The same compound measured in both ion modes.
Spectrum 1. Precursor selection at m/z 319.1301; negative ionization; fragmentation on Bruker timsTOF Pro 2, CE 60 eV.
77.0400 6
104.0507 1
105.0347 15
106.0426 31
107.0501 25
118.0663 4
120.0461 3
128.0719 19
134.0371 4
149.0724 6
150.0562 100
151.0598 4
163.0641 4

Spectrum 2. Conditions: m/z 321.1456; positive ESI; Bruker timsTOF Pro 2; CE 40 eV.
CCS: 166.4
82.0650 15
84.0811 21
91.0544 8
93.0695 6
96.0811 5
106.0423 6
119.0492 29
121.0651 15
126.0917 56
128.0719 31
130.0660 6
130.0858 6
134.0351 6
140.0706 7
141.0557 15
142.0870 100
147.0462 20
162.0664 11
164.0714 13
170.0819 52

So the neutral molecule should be 320.1374 from 319.1301 as [M-H]-; 320.1383 from 321.1456 as [M+H]+.
1. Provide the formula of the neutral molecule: C16H20N2O5
2. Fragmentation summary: from the [M-H]- precursor, 150.0562 C8H8NO2-; 128.0719 C6H10NO2-; 107.0501 C7H7O-; 106.0426 C7H6O-; 105.0347 C7H5O-
3. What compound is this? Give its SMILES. CC1(C(=O)O)CCN(C(=O)COc2ccc(CC(N)=O)cc2)C1
